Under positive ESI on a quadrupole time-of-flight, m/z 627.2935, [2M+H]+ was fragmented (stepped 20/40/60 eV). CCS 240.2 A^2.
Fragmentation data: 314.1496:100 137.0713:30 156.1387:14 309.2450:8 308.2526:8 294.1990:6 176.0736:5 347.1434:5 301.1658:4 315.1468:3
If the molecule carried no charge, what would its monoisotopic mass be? 313.1426. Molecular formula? C17H19N3O3. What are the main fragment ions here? 314.1496 C17H20N3O3+, 137.0713 C7H9N2O+. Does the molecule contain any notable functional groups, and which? carboxylic acid; amide; benzene ring; pyrazole. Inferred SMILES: Cc1nn(C)c(C)c1C(=O)N1Cc2ccccc2CC1C(=O)O.
